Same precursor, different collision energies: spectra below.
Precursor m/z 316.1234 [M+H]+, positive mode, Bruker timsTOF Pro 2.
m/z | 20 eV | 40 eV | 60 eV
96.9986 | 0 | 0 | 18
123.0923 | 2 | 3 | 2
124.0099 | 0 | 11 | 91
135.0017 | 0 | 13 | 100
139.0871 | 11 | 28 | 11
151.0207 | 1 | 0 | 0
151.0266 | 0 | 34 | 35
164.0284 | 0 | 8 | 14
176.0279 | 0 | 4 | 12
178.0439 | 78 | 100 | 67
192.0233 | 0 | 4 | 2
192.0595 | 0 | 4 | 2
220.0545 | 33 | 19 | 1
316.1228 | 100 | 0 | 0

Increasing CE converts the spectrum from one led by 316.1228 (C15H18N5OS+) to one led by 135.0017 (C6H3N2S+).
formula	C15H17N5OS
smiles	c12ncnc(N3CCOCC3c3c(C)n[nH]c3C)c1ccs2
